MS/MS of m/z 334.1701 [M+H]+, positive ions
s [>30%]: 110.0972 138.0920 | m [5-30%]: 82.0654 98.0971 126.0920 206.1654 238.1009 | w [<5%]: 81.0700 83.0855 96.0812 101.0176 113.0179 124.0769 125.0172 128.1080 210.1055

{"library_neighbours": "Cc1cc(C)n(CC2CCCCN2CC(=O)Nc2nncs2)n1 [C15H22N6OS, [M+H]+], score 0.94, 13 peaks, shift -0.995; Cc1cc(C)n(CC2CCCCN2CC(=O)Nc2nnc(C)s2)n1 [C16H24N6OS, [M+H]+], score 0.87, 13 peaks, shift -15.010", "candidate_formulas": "C16H23N5OS (+1.5 ppm), C18H21F2N3O (-7.3 ppm), C16H20FN5O2 (+8.2 ppm), C9H24FN5O7 (-9.5 ppm); 33 CHNOPSFCl formulas within 10 ppm", "formula": "C16H23N5OS", "groups": "amide, tertiary amine, piperidine, pyrazole, thiazole", "smiles": "n1(CC2CCCCN2CC(=O)Nc2nccs2)nc(C)cc1C", "instrument": "Bruker timsTOF Pro 2", "collision_energy": "40 eV", "ccs": "178.5"}
